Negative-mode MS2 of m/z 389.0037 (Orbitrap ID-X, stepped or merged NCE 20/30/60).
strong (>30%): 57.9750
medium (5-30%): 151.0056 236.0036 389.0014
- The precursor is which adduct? [M-H]-
- Possible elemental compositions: C17H12Cl2N4OS (+0.2 ppm), C13H4F6N6S (-3.2 ppm), C12H7Cl2F3N8 (-3.3 ppm); 119 CHNOPSFCl formulas within 5 ppm
- Which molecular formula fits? C17H12Cl2N4OS
- Propose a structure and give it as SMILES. O=C1CN2NC(=S)N(c3ccc(Cl)cc3)C2=CN1c1ccc(Cl)cc1
